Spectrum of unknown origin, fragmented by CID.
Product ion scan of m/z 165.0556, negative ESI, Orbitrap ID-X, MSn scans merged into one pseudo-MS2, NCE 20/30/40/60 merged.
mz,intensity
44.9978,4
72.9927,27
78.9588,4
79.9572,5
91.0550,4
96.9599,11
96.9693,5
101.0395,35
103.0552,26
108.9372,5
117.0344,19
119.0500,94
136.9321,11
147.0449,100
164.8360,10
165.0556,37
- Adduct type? [M-H]-
- Formula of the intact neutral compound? C9H10O3
- Compound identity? DL-3-Phenyllactic acid
- Connectivity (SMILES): O=C(O)C(O)Cc1ccccc1
- Detected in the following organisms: Grosmannia huntii, Grosmannia crassivaginata
